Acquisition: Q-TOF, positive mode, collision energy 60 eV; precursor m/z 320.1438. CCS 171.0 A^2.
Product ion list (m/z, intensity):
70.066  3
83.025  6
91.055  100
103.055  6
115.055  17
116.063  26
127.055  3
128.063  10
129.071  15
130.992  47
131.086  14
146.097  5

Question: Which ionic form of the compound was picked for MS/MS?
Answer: [M+H]+
Question: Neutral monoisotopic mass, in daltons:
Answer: 319.1354
Question: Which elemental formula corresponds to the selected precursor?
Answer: C16H22N3O2S+
Question: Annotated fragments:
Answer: 131.086 C10H11+, 130.992 C3H3N2O2S+, 129.071 C10H9+, 128.063 C10H8+, 116.063 C9H8+, 115.055 C9H7+, 103.055 C8H7+, 91.055 C7H7+
Question: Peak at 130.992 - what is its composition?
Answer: C3H3N2O2S+
Question: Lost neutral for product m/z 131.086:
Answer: C6H11N3O2S
Question: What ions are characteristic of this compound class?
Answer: 91.055 = benzyl/tropylium, 70.066 = pyrrolinium (proline/pyrrolidine immonium)
Question: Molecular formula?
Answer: C16H21N3O2S
Question: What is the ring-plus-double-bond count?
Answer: 8
Question: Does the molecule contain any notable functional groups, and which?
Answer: sulfonamide, benzene ring, pyrrolidine, pyrazole
Question: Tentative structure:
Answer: CC(C)n1cc(S(=O)(=O)N2CCCC2c2ccccc2)cn1
